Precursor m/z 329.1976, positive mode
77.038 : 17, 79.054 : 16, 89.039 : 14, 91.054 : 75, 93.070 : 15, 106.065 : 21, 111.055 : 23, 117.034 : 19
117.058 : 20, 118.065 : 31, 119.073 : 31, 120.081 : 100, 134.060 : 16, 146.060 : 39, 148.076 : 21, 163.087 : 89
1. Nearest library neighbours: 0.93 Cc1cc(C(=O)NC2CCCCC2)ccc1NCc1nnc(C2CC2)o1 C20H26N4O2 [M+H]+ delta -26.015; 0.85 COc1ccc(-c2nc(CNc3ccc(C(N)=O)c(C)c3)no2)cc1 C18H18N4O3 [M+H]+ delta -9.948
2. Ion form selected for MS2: [M+H]+
3. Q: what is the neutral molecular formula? C18H24N4O2
4. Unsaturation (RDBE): 9
5. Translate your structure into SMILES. CCC(C)NC(=O)c1ccc(NCc2nnc(C3CC3)o2)c(C)c1
6. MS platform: Bruker timsTOF Pro 2
7. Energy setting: 60 eV
8. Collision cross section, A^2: 193.1
